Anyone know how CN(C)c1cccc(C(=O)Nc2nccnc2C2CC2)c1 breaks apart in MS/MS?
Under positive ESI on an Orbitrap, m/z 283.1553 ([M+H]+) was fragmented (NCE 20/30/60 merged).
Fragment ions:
42.0338;12 (C2H4N+)
79.0540;13 (C6H7+)
91.0540;6 (C7H7+)
93.0697;4
95.0489;5
105.0571;9 (C7H7N+)
120.0807;29 (C8H10N+)
134.0599;4 (C8H8NO+)
138.0914;12
148.0756;100 (C9H10NO+)
265.1450;14 (C16H17N4+)
283.1554;23 (C16H19N4O+)
